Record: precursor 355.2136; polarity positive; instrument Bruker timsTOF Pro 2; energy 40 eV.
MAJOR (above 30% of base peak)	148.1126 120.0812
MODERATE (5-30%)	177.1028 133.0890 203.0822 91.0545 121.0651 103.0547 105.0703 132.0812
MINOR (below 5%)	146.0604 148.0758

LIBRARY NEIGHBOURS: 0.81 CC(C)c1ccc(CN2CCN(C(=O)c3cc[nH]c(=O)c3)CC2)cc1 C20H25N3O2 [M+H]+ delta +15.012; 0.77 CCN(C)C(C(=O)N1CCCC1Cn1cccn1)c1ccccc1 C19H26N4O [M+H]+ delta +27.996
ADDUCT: [M+H]+
FORMULA: C20H26N4O2
FRAGMENTS: 177.1028 C10H13N2O+; 148.1126 C10H14N+; 120.0812 C8H10N+
SMILES: CN(C)CC(NC(=O)CNC(=O)NCc1ccccc1)c1ccccc1
